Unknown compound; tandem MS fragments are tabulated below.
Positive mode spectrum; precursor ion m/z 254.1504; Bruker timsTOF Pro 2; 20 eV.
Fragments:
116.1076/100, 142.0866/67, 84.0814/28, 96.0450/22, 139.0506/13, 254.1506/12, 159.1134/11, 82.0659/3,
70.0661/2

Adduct [M+H]+ -> M = 254.1504 - 1.0073 = 253.1431 Da
9 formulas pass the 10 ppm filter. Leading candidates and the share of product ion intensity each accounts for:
C12H19N3O3 +1.9 ppm, 87%
C9H20FN3O4 -2.6 ppm, 45%
C10H24NO4P -4.6 ppm, 41%
C7H20ClN7O +5.3 ppm, 41%
C11H24ClNO3 -5.3 ppm, 41%
Going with C12H19N3O3 here - most fragments fit it, +1.9 ppm off, RDBE 5.
Going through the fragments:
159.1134 C7H15N2O2+, loss of C5H5NO
142.0866 C7H12NO2+, loss of C5H8N2O
139.0506 C6H7N2O2+, loss of C6H13NO
116.1076 C6H14NO+, loss of C6H6N2O2
96.0450 C5H6NO+, loss of C7H14N2O2
84.0814 C5H10N+, loss of C7H10N2O3; tetrahydropyridinium (piperidine type)
82.0659 C5H8N+, loss of C7H12N2O3
Substructures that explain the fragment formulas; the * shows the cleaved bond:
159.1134 *NC(=O)N1CCCC(OC)C1
142.0866 *C(=O)N1CCCC(OC)C1
139.0506 *C(=O)NCc1ncoc1C
116.1076 *N1CCCC(OC)C1
These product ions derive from COC1CCCN(C(=O)NCc2ncoc2C)C1, molecular formula C12H19N3O3.
WARNING: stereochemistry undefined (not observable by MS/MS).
